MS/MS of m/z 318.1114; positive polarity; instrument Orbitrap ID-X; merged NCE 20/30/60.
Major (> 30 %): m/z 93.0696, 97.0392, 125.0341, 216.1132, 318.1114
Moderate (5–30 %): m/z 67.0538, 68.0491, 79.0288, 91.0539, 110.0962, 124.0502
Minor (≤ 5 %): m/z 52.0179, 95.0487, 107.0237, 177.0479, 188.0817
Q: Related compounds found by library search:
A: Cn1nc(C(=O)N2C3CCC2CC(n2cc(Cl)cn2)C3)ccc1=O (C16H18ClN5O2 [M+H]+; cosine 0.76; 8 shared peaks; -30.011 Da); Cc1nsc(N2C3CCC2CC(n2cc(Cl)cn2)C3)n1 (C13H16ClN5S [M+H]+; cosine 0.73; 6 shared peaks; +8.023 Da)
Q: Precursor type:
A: [M+H]+
Q: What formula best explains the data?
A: C15H16ClN5O
Q: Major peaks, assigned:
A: 216.1132 C12H14N3O+; 124.0502 C5H6N3O+; 110.0962 C7H12N+; 93.0696 C7H9+; 91.0539 C7H7+; 79.0288 C4H3N2+; 68.0491 C4H6N+; 67.0538 C5H7+
Q: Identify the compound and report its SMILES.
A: C1(n2cc(Cl)cn2)CC2CCC(C1)N2C(=O)c1cnccn1
